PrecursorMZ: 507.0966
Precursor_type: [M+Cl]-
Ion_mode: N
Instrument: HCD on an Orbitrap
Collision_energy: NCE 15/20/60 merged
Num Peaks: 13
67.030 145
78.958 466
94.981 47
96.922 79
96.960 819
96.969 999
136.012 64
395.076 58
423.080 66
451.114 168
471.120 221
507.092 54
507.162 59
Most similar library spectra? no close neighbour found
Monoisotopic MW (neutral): 472.1271
Candidate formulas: C22H16F4N6O2 (+0.2 ppm), C14H18ClF5N10O (-0.4 ppm), C17H29ClN2O9S (-2.2 ppm), C22H27F2O5PS (-2.7 ppm), C15H29Cl2F3N4O3S (-3.7 ppm); 202 CHNOPSFCl formulas within 5 ppm
Which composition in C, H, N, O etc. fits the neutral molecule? C22H16F4N6O2
Name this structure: Fluzoparib
Structure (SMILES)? c1ccc2c(Cc3ccc(F)c(C(=O)N4CCn5nc(C(F)(F)F)nc5C4)c3)n[nH]c(=O)c2c1
